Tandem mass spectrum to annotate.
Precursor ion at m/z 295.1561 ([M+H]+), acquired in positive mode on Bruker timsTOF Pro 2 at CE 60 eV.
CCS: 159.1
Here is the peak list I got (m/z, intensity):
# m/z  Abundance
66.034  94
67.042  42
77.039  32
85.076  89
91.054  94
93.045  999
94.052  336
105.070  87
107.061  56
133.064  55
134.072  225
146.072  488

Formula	C17H18N4O
Smiles	O=C(CCc1ccccc1)NCCc1nnc2ccccn12
